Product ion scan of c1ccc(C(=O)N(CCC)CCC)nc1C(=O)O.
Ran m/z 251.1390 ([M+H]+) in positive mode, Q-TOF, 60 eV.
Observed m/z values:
	66.0343/45
	76.0189/6
	77.0388/5
	78.0339/88
	79.0421/4
	91.0557/4
	94.0293/100
	95.0127/3
	100.1124/4
	103.0298/27
	104.0134/18
	105.0450/4
	106.0299/3
	117.0580/3
	118.0647/3
	122.0234/20
CCS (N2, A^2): 158.6
